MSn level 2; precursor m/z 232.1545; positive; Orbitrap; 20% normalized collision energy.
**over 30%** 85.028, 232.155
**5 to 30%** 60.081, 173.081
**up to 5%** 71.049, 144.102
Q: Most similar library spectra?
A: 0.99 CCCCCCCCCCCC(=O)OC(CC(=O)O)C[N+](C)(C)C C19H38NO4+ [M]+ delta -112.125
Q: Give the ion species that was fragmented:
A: [M]+
Q: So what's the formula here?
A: C11H22NO4+
Q: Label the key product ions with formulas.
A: 173.081 C8H13O4+; 85.028 C4H5O2+; 60.081 C3H10N+
Q: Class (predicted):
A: Fatty Acyls / Fatty acid esters
Q: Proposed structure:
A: CCCC(=O)OC(CC(=O)O)C[N+](C)(C)C
Q: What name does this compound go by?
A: O-Butanoylcarnitine
Q: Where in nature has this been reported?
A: Homo sapiens, Caenorhabditis elegans
